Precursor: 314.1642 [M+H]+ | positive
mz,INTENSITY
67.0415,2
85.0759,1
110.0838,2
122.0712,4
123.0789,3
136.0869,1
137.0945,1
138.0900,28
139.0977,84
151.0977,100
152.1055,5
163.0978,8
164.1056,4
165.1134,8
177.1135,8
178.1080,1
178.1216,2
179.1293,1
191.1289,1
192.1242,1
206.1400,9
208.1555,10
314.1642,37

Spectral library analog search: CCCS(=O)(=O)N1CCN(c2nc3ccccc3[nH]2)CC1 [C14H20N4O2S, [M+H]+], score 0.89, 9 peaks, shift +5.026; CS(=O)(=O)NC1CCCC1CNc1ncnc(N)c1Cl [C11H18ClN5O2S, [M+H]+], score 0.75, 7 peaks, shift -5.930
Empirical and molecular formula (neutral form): C13H23N5O2S
Fragment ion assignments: 208.1555 C10H18N5+; 206.1400 C10H16N5+; 177.1135 C9H13N4+; 165.1134 C8H13N4+; 163.0978 C8H11N4+; 151.0977 C7H11N4+; 139.0977 C6H11N4+; 138.0900 C6H10N4+
Groups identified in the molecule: sulfonamide, piperazine
Best-matching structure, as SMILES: CCCS(=O)(=O)N1CCN(c2cc(N(C)C)cnn2)CC1
Instrument: Orbitrap ID-X
Energy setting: NCE 45
